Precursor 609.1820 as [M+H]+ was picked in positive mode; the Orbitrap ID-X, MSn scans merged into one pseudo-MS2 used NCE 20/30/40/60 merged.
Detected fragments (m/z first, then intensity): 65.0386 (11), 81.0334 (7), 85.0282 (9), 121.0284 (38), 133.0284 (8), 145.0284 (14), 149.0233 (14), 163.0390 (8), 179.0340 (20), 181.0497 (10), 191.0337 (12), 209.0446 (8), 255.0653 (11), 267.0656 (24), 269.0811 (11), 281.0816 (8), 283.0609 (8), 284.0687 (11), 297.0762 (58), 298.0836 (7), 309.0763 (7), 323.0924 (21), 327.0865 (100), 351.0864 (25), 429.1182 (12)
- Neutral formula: C28H32O15
- Proposed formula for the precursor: C28H33O15+
- Single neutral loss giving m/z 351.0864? C8H18O9
- Metabolite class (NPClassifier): Shikimates and Phenylpropanoids > Flavonoids
- Suggested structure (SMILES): COc1cc2oc(-c3ccc(O)cc3)cc(=O)c2c(O)c1C1OC(CO)C(O)C(O)C1OC1OC(CO)C(O)C(O)C1O
- Structure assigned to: Spinosin
- Documented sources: Ziziphus jujuba, Ziziphus spina-christi
